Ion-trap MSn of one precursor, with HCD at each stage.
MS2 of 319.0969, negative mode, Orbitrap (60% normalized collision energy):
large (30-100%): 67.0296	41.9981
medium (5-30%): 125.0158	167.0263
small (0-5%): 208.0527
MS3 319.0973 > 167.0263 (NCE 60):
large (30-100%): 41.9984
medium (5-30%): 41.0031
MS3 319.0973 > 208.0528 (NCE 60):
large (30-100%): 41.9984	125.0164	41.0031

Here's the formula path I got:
C15H16ClN4O2- -(C4H5N3O)-> C11H11ClNO-
State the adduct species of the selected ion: [M-H]-
Predicted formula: C15H17ClN4O2
SMILES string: Cc1cc(C(=O)NC(C)(Cn2cccn2)C(N)=O)ccc1Cl
